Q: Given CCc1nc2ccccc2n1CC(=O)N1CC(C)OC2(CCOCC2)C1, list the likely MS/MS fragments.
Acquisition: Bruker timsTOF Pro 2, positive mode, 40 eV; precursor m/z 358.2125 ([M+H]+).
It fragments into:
>30%:
358.2136 [C20H28N3O3+]
5-30%:
159.0923 [C10H11N2+] 184.1338 [C10H18NO2+] 187.0873 [C11H11N2O+] 97.0651 [C6H9O+] 126.0918 [C7H12NO+] 170.1181 [C9H16NO2+]
<5%:
328.2015 [C19H26N3O2+]
